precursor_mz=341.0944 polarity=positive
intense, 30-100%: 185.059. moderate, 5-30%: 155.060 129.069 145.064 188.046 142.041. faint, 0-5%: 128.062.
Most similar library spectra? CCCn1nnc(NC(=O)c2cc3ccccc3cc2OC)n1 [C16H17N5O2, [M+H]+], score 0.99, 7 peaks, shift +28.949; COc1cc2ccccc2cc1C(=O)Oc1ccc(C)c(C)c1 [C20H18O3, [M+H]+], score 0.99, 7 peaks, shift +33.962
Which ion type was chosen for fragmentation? [M+H]+
exact_mass_neutral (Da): 340.0882
Which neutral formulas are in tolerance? C17H18ClFO4 (-1.9 ppm), C18H16N2O3S (-3.1 ppm), C8H17ClF4N6S (+3.3 ppm), C9H18FN6O3PS (-3.4 ppm), C12H21ClN2O5S (+3.4 ppm); 49 CHNOPSFCl formulas within 5 ppm
So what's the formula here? C18H16N2O3S
Formula, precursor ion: C18H17N2O3S+
Annotation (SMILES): c1cc(C(=O)NC)c(NC(=O)c2cc3ccccc3cc2OC)s1
Which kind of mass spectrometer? Orbitrap ID-X
Which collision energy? 60% (normalized)
